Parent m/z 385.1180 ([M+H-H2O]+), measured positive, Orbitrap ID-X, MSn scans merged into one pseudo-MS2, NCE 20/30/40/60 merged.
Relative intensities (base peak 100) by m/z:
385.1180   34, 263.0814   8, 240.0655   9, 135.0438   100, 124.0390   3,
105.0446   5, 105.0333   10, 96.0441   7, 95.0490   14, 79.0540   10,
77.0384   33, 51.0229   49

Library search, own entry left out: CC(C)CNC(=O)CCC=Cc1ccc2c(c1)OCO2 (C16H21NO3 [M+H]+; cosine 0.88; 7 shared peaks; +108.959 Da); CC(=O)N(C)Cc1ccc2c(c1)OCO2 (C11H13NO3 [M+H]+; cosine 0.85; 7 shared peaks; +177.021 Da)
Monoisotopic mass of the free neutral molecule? 402.1216
Molecular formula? C23H18N2O5
What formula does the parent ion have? C23H17N2O4+
MS2 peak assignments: 263.0814 C16H11N2O2+; 240.0655 C14H10NO3+; 135.0438 C8H7O2+; 105.0333 C7H5O+; 95.0490 C6H7O+; 79.0540 C6H7+; 77.0384 C6H5+
Resolved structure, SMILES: O=C(CC1(O)C(=O)N(Cc2ccc3c(c2)OCO3)c2ccccc21)c1ccccn1
